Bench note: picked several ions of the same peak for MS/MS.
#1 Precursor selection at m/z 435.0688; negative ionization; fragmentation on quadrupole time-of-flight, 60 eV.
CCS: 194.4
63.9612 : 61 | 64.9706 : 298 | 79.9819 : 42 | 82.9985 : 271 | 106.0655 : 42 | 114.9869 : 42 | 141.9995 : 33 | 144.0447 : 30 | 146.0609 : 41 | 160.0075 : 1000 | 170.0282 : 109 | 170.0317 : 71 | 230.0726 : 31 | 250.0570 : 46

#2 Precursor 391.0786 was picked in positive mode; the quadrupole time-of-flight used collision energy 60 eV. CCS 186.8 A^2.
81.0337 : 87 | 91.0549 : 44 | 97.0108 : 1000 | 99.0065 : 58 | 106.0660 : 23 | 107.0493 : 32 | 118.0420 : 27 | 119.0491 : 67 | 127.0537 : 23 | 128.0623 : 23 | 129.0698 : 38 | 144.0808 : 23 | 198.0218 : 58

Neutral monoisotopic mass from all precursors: 390.0706 from 435.0688 as [M+HCOO]-; 390.0713 from 391.0786 as [M+H]+.
1. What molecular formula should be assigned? C18H18N2O4S2
2. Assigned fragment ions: from the [M+HCOO]- precursor, 170.0282 C7H8NO2S-; 160.0075 C5H6NO3S-; 79.9819 H2NO2S-; 64.9706 HO2S-; 63.9612 O2S-
3. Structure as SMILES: Cc1ccc(S(=O)(=O)NCc2ccco2)cc1C(=O)NCc1cccs1
